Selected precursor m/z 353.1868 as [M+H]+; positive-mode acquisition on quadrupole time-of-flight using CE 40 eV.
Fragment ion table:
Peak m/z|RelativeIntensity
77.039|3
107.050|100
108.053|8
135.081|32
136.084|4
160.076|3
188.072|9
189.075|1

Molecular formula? C21H24N2O3. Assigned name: N-[(4-ethoxyphenyl)methyl]-N-methyl-3-(2-oxopyrrolidin-1-yl)benzamide. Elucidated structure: CCOc1ccc(CN(C)C(=O)c2cccc(N3CCCC3=O)c2)cc1.
